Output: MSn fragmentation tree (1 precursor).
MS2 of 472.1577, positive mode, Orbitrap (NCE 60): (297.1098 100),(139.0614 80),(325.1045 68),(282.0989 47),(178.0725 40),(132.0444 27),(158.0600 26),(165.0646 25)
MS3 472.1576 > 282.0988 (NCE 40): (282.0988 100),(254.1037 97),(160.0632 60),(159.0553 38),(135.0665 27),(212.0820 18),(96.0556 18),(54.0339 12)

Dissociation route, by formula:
C20H22N7O7+ -(C6H10N2O5)-> C14H12N5O2+
Which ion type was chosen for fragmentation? [M+H]+
State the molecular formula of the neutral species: C20H21N7O7
Any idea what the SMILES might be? Nc1nc(=O)c2c([nH]1)NCC1CN(c3ccc(C(=O)NC(CCC(=O)O)C(=O)O)cc3)C(=O)N21
